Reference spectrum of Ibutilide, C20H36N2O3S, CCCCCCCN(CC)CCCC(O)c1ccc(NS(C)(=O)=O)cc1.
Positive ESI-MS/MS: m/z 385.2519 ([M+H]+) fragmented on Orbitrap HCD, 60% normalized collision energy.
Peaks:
#Ion m/z;abundance;assignment
58.0650;32;C3H8N+
72.0806;170;C4H10N+
84.0806;30;C5H10N+
98.0963;63;C6H12N+
106.0650;36;C7H8N+
112.1120;66;C7H14N+
115.0542;40;C9H7+
117.0698;698;C9H9+
119.0729;108;C8H9N+
126.1277;36;C8H16N+
143.0731;124;C10H9N+
144.0809;1000;C10H10N+
145.0649;97;C10H9O+
145.0886;44;C10H11N+
146.0965;47;C10H12N+
154.1591;239;C10H20N+
155.0606;59;
156.1749;31;C10H22N+
168.1749;28;C11H22N+
182.1909;61;C12H24N+
